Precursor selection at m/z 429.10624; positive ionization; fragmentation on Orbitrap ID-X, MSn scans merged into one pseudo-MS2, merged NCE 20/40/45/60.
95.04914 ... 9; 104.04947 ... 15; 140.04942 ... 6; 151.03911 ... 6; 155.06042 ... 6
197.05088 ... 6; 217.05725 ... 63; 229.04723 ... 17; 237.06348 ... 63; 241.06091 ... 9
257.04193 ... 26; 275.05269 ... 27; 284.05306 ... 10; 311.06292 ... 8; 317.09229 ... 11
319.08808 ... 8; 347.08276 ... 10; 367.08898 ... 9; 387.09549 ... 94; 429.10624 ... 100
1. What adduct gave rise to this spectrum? [M+H]+
2. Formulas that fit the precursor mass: C14H18Cl2N10O2 (-0.4 ppm), C22H15F3N2O4 (+1.3 ppm), C13H25F4N2O3PS2 (+2.2 ppm), C17H24ClF3N2OS2 (+4.4 ppm); 139 CHNOPSFCl formulas within 5 ppm
3. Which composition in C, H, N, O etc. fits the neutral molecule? C22H15F3N2O4
4. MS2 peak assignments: 387.09549 C20H14F3N2O3+, 257.04193 C12H8F3O3+, 229.04723 C11H8F3O2+
5. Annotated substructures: ester; benzene ring; pyrazole; trifluoromethyl
6. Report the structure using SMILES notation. CC(=O)Oc1ccc2c(=O)c(-c3cnn(-c4ccccc4)c3)c(C(F)(F)F)oc2c1C
7. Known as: 8-methyl-4-oxo-3-(1-phenyl-1H-pyrazol-4-yl)-2-(trifluoromethyl)-4H-chromen-7-yl acetate
